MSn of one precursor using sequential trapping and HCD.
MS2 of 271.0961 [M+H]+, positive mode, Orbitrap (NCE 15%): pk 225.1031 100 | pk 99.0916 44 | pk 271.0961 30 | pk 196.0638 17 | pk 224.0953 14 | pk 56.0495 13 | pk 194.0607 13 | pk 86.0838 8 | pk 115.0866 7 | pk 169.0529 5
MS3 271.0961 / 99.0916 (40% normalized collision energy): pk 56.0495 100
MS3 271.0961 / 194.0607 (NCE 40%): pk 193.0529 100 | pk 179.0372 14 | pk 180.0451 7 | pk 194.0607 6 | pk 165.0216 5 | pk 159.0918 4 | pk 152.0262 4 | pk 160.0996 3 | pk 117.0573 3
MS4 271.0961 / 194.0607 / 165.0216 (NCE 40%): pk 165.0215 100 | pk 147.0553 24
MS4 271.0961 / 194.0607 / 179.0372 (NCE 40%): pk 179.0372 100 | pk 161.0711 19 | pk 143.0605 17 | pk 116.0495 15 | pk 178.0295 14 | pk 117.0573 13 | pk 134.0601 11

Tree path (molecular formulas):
C11H16ClN4O2+, minus C6H5ClN2O2 gives C5H11N2+
C11H16ClN4O2+, minus CH5N2O2 gives C10H11ClN2+, minus C2H5 gives C8H6ClN2+
C11H16ClN4O2+, minus CH5N2O2 gives C10H11ClN2+, minus CH3 gives C9H8ClN2+
Q: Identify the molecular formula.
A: C11H15ClN4O2
Q: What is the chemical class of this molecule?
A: Halopyridines
Q: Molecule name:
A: Nitenpyram
Q: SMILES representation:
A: CCN(Cc1ccc(Cl)nc1)C(=C[N+](=O)[O-])NC
